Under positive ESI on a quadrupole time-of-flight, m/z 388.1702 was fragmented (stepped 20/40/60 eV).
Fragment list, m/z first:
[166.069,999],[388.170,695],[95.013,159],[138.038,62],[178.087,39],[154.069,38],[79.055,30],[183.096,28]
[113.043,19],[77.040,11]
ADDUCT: [M+H]+
FORMULA: C20H25N3O3S
SMILES: O=C(NCCc1nc2c(s1)CCCC2)C1CCN(C(=O)c2ccoc2)CC1
NAME: 1-(furan-3-carbonyl)-N-[2-(4,5,6,7-tetrahydro-1,3-benzothiazol-2-yl)ethyl]piperidine-4-carboxamide
